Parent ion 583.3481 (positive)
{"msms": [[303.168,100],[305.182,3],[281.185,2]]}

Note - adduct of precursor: [2M+Na]+. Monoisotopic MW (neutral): 280.1787. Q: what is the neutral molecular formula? C15H24N2O3. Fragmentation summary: 303.168 C15H24N2NaO3+. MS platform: Bruker timsTOF Pro 2. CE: 20/40/60 eV combined. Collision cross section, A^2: 233.4.
